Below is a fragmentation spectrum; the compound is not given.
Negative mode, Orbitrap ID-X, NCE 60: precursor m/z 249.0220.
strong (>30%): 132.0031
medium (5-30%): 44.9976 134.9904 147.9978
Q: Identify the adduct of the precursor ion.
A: [M-H]-
Q: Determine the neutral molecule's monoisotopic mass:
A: 250.0300
Q: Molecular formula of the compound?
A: C12H10O4S
Q: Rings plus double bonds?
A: 8
Q: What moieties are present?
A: carboxylic acid; ester; benzene ring; thiophene
Q: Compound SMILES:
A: CCOC(=O)c1cc2ccc(C(=O)O)cc2s1
Q: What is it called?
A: BENZO[B]THIOPHENE-2,6-DICARBOXYLIC ACID 2-ETHYL ESTER
